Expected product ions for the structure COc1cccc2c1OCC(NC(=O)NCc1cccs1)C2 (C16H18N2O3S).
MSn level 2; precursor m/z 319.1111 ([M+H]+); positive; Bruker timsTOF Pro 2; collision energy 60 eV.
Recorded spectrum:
strong (>30%): 97.011 [C5H5S+]
medium (5-30%): 77.039 [C6H5+] 79.055 [C6H7+] 103.055 [C8H7+] 105.070 [C8H9+] 137.060 [C8H9O2+]
weak (<5%): 68.980 91.055 [C7H7+] 94.042 [C6H6O+] 109.065 [C7H9O+] 120.058 [C8H8O+] 122.036 [C7H6O2+] 135.081 [C9H11O+]
Ion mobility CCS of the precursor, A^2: 171.7
